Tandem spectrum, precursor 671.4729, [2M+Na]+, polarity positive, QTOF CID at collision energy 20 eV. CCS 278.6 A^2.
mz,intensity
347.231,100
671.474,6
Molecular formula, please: C18H32N2O3. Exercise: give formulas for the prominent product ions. 347.231 C18H32N2NaO3+.
